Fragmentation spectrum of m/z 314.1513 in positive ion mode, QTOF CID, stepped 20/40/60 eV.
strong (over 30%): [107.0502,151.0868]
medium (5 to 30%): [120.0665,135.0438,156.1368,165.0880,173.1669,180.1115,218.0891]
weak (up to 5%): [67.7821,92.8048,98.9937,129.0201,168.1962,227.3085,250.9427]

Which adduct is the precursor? [M+H]+. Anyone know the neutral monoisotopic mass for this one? 313.1426. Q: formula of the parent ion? C17H20N3O3+. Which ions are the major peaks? 180.1115 C9H14N3O+; 151.0868 C8H11N2O+; 135.0438 C8H7O2+; 129.0201 C8H3NO+; 107.0502 C7H7O+. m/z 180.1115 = C9H14N3O+. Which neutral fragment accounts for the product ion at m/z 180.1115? C8H6O2. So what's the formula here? C17H19N3O3. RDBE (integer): 10. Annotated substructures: carboxylic acid; methoxy; tertiary amine; benzene ring; pyrimidine. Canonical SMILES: COCc1ncc2c(n1)CCN(Cc1ccc(C(=O)O)cc1)C2.
